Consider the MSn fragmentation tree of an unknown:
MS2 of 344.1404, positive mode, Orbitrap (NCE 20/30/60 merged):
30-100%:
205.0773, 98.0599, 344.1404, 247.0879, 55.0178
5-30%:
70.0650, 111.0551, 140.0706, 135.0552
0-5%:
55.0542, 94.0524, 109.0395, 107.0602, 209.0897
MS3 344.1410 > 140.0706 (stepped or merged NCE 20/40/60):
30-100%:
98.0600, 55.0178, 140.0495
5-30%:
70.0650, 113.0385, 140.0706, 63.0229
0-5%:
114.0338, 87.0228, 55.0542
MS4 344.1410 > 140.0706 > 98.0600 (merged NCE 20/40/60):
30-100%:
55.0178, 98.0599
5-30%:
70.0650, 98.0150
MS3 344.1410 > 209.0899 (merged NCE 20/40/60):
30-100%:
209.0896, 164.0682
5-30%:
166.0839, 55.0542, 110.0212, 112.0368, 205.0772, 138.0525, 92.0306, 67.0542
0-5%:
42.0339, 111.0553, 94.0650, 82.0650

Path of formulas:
C18H19FN3O3+ -(C11H9FN2O)-> C7H10NO2+ -(C2H2O)-> C5H8NO+
adduct: [M+H]+
formula: C18H18FN3O3
smiles: O=C(CC1CCCC(=O)N1)Nc1ccc(Oc2ccccc2F)nc1
